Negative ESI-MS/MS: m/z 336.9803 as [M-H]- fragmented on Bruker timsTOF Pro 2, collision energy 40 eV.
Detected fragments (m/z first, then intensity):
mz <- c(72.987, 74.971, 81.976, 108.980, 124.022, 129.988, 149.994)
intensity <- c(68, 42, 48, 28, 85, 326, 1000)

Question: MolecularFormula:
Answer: C10H9ClF2N4OS2
Question: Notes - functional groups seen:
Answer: urea, thiophene, aryl chloride
Question: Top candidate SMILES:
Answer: CC(NC(=O)Nc1nnc(C(F)F)s1)c1ccc(Cl)s1
